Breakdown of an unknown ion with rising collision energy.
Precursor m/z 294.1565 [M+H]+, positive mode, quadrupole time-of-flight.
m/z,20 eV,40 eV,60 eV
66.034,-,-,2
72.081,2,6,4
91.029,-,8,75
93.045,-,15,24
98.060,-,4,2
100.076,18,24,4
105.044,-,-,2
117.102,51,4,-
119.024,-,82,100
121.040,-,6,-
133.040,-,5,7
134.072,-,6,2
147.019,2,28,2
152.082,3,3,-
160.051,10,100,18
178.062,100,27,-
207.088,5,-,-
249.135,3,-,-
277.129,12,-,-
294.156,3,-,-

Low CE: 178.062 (C8H8N3O2+) most intense. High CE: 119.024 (C6H3N2O+) most intense.
Question: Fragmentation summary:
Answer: 277.129 C13H17N4O3+, 178.062 C8H8N3O2+, 160.051 C8H6N3O+, 147.019 C7H3N2O2+, 119.024 C6H3N2O+, 117.102 C5H13N2O+, 100.076 C5H10NO+, 93.045 C5H5N2+
Question: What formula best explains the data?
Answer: C13H19N5O3
Question: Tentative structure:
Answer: C(=O)(NCC(C)(C)C(N)=O)Nc1cccc(C(=O)NC)n1
Question: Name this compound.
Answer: 6-{[(2-carbamoyl-2,2-dimethylethyl)carbamoyl]amino}-N-methylpyridine-2-carboxamide
